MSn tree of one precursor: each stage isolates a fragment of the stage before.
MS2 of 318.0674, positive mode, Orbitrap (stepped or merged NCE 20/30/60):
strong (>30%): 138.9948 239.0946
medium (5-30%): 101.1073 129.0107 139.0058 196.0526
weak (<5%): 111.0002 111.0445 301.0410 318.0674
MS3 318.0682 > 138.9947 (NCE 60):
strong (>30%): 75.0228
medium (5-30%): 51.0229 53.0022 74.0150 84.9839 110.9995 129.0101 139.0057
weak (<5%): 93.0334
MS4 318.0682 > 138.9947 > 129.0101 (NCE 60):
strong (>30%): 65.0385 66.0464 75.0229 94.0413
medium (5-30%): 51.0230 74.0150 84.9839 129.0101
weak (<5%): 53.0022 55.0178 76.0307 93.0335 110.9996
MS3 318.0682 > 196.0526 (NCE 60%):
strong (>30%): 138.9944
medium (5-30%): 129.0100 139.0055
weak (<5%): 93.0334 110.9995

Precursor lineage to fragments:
C12H17ClN3O3S+ -(C5H13N3O2S)-> C7H4ClO+
C12H17ClN3O3S+ -(C2H6N2O2S)-> C10H11ClNO+
Adduct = [M+H]+
Formula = C12H16ClN3O3S
Smiles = NS(=O)(=O)N1CCCN(C(=O)c2ccc(Cl)cc2)CC1
